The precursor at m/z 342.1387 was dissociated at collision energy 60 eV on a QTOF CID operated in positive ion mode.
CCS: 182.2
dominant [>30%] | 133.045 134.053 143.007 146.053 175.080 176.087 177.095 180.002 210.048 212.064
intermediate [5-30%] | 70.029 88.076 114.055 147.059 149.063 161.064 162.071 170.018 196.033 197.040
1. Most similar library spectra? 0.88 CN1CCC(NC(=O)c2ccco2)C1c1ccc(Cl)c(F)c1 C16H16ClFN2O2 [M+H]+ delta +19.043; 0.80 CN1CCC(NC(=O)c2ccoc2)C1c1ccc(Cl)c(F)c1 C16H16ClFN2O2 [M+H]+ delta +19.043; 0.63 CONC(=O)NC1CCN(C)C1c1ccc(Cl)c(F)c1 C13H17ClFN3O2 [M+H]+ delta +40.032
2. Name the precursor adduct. [M+H]+
3. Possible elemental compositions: C16H21ClFN3O2 (+2.3 ppm), C14H25F2NO2S2 (+5.7 ppm), C9H15F4N9O (-6.3 ppm); 54 CHNOPSFCl formulas within 10 ppm
4. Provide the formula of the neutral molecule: C16H21ClFN3O2
5. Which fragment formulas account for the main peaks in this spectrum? 175.080 C11H10FN+; 146.053 C10H7F+; 143.007 C7H5ClF+; 134.053 C9H7F+; 133.045 C9H6F+
6. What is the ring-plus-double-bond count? 7
7. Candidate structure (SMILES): CN1CCC(NC(=O)N2CCOCC2)C1c1ccc(Cl)c(F)c1
